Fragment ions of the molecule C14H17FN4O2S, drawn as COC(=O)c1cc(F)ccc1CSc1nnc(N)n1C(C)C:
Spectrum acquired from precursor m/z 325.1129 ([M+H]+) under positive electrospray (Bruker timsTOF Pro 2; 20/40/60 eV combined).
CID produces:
83.0296:3% 109.0454:39% 131.0394:3% 137.0403:32% 167.0513:100% 251.0406:3% 325.1135:14%
